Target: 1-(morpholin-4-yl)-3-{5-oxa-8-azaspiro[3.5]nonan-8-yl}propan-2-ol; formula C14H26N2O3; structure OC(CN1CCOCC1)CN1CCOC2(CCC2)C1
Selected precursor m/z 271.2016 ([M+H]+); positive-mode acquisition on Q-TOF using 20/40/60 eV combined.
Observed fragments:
strong (above 30% of base peak): 271.202 100.076 144.103 184.134
medium (5-30%): 140.107 70.065
weak (below 5%): 112.076 72.081
